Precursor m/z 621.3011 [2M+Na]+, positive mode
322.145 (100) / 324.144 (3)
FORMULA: C15H25NO3S
PRECURSOR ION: C30H50N2NaO6S2+
FRAGMENTS: 322.145 C15H25NNaO3S+
INSTRUMENT: Bruker timsTOF Pro 2
COLLISION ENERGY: 40 eV
CCS: 251.1
